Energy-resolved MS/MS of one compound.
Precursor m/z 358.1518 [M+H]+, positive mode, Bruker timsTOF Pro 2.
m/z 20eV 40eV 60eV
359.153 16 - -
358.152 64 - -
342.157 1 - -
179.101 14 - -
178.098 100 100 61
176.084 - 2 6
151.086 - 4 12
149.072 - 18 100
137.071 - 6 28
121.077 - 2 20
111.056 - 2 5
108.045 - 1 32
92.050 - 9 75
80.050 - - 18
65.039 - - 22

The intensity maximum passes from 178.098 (C9H12N3O+) at low energy to 149.072 (C8H9N2O+) at high energy.
FRAGMENTS: 178.098 C9H12N3O+, 151.086 C8H11N2O+, 149.072 C8H9N2O+, 137.071 C7H9N2O+, 121.077 C7H9N2+, 108.045 C6H6NO+, 80.050 C5H6N+
FORMULA: C17H19N5O4
SMILES: n1cn(C)c(=O)c2c1CN(CC(=O)N(C)c1ccc([N+](=O)[O-])cc1)CC2
